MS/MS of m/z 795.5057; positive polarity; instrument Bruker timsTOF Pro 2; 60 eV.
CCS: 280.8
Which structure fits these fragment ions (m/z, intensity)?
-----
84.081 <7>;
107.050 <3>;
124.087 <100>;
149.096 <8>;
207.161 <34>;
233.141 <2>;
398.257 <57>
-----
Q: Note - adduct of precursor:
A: [2M+H]+
Q: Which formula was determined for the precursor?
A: C44H63N10O4+
Q: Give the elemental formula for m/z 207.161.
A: C11H19N4+
Q: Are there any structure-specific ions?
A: 107.050 = hydroxybenzyl; 84.081 = tetrahydropyridinium (piperidine type)
Q: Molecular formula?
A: C22H31N5O2
Q: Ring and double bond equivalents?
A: 10
Q: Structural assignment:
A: CCCOc1ccc(CNC(=O)N2CCCCC2c2nnc3n2CCCC3)cc1
